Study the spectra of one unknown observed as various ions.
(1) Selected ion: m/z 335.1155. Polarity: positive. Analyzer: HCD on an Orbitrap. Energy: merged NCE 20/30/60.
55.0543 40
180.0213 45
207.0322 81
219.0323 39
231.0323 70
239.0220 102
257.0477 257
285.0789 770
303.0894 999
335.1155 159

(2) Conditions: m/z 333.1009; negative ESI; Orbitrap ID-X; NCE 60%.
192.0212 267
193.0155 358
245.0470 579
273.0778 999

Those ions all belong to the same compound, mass 334.1082 from 335.1155 as [M+H]+, 334.1082 from 333.1009 as [M-H]-.
FORMULA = C17H19ClN2O3
SMILES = COC(=O)c1c(NC2CCCCC2)c2cccc(Cl)c2[nH]c1=O
NAME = METHYL 8-CHLORO-4-(CYCLOHEXYLAMINO)-2-OXO-1,2-DIHYDROQUINOLINE-3-CARBOXYLATE
